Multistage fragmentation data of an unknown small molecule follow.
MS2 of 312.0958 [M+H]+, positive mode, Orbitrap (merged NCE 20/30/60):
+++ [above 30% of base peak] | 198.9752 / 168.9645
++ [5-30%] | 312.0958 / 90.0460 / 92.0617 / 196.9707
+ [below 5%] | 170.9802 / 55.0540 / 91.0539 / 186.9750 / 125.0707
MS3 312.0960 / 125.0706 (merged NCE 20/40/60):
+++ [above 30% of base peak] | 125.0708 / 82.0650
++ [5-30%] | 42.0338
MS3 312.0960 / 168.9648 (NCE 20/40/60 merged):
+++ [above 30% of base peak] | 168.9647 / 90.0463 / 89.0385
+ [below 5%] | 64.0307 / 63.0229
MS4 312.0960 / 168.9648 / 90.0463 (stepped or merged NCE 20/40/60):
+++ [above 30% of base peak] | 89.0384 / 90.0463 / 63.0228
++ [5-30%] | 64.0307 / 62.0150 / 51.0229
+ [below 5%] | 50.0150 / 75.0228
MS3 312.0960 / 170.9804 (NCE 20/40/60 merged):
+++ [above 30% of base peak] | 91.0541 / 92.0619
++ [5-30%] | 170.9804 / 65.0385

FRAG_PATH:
C15H23BrNO+, minus C8H17NO gives C7H6Br+, minus Br gives C7H6+
C15H23BrNO+, minus C8H15NO gives C7H8Br+
Which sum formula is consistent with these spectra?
C15H22BrNO
Enter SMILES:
COc1ccc(Br)cc1CNC1CCCCC1C
What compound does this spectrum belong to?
N-(5-bromo-2-methoxybenzyl)-2-methylcyclohexanamine
